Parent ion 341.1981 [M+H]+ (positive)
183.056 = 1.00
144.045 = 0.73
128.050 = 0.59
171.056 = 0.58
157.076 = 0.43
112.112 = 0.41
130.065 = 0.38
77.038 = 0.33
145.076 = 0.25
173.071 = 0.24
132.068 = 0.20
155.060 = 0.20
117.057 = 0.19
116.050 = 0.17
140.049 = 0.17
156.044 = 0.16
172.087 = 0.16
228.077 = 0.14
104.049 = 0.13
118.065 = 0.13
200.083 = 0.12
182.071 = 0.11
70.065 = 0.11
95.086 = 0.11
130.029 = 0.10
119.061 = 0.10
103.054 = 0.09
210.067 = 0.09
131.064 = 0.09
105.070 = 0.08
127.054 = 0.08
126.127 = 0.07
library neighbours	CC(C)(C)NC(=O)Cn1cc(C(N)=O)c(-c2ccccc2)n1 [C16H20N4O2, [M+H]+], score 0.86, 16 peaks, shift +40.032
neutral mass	340.1899
candidate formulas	C19H24N4O2 (+2.6 ppm), C9H25FN10OS (-2.7 ppm), C11H28N6O4S (+4.6 ppm), C18H28O6 (+6.6 ppm); 37 CHNOPSFCl formulas within 10 ppm
formula	C19H24N4O2
fragments	183.056 C11H7N2O+, 171.056 C10H7N2O+, 128.050 C9H6N+
diagnostic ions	77.038 = phenyl
smiles	CC1CCCC(C)N1C(=O)Cn1cc(C(N)=O)c(-c2ccccc2)n1
instrument	Bruker timsTOF Pro 2
collision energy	60 eV
ccs	190.9
